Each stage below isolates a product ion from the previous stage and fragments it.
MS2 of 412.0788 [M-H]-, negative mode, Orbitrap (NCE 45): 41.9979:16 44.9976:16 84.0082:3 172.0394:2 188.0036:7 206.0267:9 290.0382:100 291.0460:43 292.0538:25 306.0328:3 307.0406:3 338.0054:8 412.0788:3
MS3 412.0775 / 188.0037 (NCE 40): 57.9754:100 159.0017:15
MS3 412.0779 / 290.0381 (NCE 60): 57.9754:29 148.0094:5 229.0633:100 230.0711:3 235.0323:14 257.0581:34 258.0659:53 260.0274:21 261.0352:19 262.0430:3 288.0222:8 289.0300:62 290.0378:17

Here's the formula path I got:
C20H18N3O3S2-, minus C11H14NO2S gives C9H4N2OS-
C20H18N3O3S2-, minus C4H10O2S gives C16H8N3OS-
- Which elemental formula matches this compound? C20H19N3O3S2
- Output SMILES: CC(C)(C)S(=O)(=O)c1cc2c(Nc3ccc4scnc4c3)ccnc2cc1O
